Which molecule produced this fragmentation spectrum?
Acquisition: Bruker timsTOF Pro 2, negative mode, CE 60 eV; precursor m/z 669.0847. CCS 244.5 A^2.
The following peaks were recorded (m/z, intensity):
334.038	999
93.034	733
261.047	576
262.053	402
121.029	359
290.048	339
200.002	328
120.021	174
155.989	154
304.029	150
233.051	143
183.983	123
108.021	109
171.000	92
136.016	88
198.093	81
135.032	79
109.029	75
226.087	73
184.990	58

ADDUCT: [2M-H]-
FORMULA: C15H13NO6S
SMILES: O=C(O)c1cccc(CNS(=O)(=O)c2ccc3c(c2)OCO3)c1
NAME: 3-[(1,3-dioxaindane-5-sulfonamido)methyl]benzoic acid
